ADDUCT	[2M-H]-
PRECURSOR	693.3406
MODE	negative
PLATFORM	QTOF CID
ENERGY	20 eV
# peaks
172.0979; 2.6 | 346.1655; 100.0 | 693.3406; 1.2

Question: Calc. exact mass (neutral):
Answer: 347.1733
Question: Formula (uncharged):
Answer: C19H25NO5
Question: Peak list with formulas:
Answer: 346.1655 C19H24NO5-
Question: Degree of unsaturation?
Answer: 8
Question: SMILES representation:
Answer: O=C(O)CCN(C(=O)CC1OCCc2ccccc21)C1CCOCC1
